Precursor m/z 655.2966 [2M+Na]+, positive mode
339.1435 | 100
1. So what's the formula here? C16H20N4O3
2. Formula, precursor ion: C32H40N8NaO6+
3. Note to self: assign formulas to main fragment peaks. 339.1435 C16H20N4NaO3+
4. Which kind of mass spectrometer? Bruker timsTOF Pro 2
5. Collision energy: 20 eV
6. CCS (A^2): 250.1
